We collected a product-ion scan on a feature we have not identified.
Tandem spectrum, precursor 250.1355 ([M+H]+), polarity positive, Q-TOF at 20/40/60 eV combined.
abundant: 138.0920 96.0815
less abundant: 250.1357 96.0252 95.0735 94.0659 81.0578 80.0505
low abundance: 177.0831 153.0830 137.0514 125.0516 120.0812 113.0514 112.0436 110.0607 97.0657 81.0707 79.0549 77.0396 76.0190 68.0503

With [M+H]+ as the ion type, we get M = 250.1355 - 1.0073 = 249.1282.
10 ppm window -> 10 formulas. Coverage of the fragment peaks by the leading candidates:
C13H16FN3O +1.9 ppm, 89%
C10H17F2N3O2 -2.6 ppm, 81%
C11H21FNO2P -4.7 ppm, 80%
C6H13F2N9 +8.1 ppm, 39%
C8H19N5O2S +9.1 ppm, 81%
Scoring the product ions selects C13H16FN3O (mass error +1.9 ppm, RDBE 7).
Diagnostic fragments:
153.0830 C8H10FN2+, loss of C5H7NO
138.0920 C8H12NO+, loss of C5H5FN2
125.0516 C6H6FN2+, loss of C7H11NO
96.0815 C6H10N+, loss of C7H7FN2O
96.0252 C5H3FN+, loss of C8H14N2O
95.0735 C6H9N+, loss of C7H8FN2O
81.0578 C5H7N+, loss of C8H10FN2O
The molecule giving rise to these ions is Cc1noc(C)c1C(C)CNc1ccc(F)cn1 (C13H16FN3O).
